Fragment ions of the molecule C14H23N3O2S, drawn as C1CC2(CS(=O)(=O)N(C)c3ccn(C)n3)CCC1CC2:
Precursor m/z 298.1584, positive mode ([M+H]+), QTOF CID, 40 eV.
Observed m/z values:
67.054 129
79.054 141
81.070 999
83.060 21
95.086 36
97.064 59
110.072 315
112.087 265
123.117 142
158.039 205
